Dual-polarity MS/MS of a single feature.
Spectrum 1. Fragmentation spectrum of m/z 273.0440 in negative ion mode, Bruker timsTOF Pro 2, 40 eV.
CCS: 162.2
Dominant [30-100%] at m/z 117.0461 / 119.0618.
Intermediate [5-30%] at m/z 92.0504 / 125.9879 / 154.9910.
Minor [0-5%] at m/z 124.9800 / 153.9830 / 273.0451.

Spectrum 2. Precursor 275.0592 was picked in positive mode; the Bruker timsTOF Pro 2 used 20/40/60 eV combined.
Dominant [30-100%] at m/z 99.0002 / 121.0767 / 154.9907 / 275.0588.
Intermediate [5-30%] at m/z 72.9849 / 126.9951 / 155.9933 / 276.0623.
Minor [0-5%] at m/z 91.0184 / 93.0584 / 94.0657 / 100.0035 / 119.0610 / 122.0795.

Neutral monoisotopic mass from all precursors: 274.0513 from 273.0440 as [M-H]-, 274.0519 from 275.0592 as [M+H]+.
Elemental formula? C14H11ClN2O2
Note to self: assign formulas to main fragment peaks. from the [M+H]+ precursor, 154.9907 C7H4ClO2+; 126.9951 C6H4ClO+; 121.0767 C7H9N2+; 119.0610 C7H7N2+; 99.0002 C5H4Cl+
Deduced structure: O=C(c1ccc(O)c(Cl)c1)N1CCc2cnccc21
